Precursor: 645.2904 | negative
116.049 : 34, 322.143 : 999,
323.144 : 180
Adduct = [2M-H]-
Formula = C16H17N7O
Smiles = O=C(c1ccnn1-c1ccccc1)N1CCCC(c2nnn[nH]2)C1
Instrument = Bruker timsTOF Pro 2
Collision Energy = 40 eV
Ccs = 244.2
